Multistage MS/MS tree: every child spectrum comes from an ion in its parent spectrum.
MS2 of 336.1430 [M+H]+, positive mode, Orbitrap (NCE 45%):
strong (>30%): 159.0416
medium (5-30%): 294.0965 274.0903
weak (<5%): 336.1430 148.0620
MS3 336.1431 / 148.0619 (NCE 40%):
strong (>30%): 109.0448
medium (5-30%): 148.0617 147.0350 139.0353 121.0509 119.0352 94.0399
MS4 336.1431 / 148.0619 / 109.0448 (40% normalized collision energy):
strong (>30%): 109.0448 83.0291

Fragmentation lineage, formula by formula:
C16H17F3N5+, minus C10H11F3 gives C6H6N5+
{"formula": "C16H16F3N5", "smiles": "CC(C)n1cnc2c(NCc3cccc(C(F)(F)F)c3)ncnc21", "name": "Longdaysin"}
